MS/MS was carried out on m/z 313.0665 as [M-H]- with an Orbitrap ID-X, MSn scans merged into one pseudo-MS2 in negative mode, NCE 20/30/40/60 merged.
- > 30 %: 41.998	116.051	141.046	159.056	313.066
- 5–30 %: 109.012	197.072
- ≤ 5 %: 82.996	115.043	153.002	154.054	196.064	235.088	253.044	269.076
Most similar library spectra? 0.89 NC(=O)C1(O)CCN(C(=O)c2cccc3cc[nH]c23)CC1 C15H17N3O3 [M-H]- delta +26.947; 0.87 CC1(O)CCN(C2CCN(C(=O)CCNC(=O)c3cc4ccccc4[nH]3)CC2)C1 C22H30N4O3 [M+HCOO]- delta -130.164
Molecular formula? C16H14N2O3S
Fragment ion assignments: 159.056 C9H7N2O-, 116.051 C8H6N-, 41.998 CNO-
Structure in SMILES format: O=C(O)CC(NC(=O)c1ccc2cc[nH]c2c1)c1cccs1
Library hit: 3-[(1H-indol-6-yl)formamido]-3-(thiophen-2-yl)propanoic acid
